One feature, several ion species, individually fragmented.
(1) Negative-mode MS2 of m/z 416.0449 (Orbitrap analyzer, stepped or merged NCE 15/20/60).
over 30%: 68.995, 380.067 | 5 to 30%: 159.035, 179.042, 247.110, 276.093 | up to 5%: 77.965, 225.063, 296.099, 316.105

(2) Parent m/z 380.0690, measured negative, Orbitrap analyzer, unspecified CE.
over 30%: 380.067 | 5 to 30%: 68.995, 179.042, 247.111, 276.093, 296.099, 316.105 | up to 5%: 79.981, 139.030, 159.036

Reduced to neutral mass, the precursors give 381.0755 from 416.0449 as [M+Cl]-; 381.0763 from 380.0690 as [M-H]-.
{"formula": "C17H14F3N3O2S", "fragments": "from the [M-H]- precursor, 79.981 H2NO2S-, 68.995 CF3-", "class": "Pyrazoles", "smiles": "Cc1ccc(-c2cc(C(F)(F)F)nn2-c2ccc(S(N)(=O)=O)cc2)cc1", "name": "celecoxib"}
